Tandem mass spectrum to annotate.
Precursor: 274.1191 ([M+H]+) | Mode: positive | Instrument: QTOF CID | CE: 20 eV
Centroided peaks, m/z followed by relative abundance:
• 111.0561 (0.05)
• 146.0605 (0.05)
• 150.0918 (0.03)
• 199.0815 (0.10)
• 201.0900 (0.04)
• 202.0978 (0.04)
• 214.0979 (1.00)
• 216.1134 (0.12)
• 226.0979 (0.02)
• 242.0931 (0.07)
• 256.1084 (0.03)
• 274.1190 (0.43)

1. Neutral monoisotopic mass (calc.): 273.1113
2. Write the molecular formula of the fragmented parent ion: C14H16N3O3+
3. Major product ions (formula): 256.1084 C14H14N3O2+, 242.0931 C13H12N3O2+, 216.1134 C12H14N3O+, 214.0979 C12H12N3O+, 202.0978 C11H12N3O+, 146.0605 C9H8NO+
4. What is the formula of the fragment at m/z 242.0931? C13H12N3O2+
5. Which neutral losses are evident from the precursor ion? H2O (water) to 256.1084, CH4O (methanol) to 242.0931
6. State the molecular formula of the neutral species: C14H15N3O3
7. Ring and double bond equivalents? 9
8. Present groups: amide, methoxy, benzene ring, pyrimidine
9. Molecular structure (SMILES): N(C(=O)COC)c1ccc(Oc2ncccn2)cc1C
